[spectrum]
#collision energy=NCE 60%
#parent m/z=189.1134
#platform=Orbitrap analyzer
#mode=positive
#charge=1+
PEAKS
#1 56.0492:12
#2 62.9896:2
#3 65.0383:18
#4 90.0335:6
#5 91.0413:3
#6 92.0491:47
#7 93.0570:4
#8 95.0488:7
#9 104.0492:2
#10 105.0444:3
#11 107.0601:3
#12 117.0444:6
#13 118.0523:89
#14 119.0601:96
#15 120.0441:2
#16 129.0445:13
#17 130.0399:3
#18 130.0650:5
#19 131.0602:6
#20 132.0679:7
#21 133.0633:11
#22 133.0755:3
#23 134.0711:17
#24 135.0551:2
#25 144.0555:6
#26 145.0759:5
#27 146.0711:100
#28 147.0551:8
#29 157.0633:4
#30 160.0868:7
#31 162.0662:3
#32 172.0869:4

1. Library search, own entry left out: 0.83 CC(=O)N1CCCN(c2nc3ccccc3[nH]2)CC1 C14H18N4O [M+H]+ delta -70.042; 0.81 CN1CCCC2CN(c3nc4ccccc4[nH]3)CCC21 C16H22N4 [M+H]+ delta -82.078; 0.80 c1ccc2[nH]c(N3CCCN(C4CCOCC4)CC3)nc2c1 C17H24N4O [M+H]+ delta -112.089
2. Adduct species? [M+H]+
3. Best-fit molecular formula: C10H12N4
4. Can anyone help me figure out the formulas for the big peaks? 146.0711 C8H8N3+; 119.0601 C7H7N2+; 118.0523 C7H6N2+
5. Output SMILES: n1c(N2CC(N)C2)[nH]c2ccccc12
